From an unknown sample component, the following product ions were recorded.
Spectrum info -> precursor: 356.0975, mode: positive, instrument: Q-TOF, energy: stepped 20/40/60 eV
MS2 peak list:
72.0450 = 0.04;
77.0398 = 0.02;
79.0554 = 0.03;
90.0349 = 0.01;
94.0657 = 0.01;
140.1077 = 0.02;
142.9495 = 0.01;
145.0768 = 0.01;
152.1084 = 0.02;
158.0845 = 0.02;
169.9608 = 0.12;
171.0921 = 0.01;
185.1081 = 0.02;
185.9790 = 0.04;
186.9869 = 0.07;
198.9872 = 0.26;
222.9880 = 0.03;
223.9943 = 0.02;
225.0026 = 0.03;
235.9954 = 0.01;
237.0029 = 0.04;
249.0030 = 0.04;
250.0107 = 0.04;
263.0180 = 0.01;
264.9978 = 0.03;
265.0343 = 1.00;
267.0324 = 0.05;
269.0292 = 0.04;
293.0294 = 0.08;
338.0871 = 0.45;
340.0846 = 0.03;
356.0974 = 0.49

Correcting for [M+H]+, the parent compound comes out at 356.0975 - 1.0073 = 355.0902 Da.
Elemental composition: C15H22BrN3O2, +1.9 ppm, RDBE 6.
Product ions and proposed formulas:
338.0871 C15H21BrN3O+, loss of water (H2O)
293.0294 C13H14BrN2O+, loss of C2H9NO
265.0343 C12H14BrN2+, loss of C3H9NO2
250.0107 C11H11BrN2+, loss of C4H12NO2
249.0030 C11H10BrN2+, loss of C4H13NO2
198.9872 C7H8BrN2+, loss of C8H15NO2
186.9869 C6H8BrN2+, loss of C9H15NO2
169.9608 C6H5BrN+, loss of C9H18N2O2
72.0450 C3H6NO+, loss of C12H17BrN2O
It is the C15H22BrN3O2 compound drawn as Cc1cc(N2CCCC(O)(CC(=O)N(C)C)C2)ncc1Br.
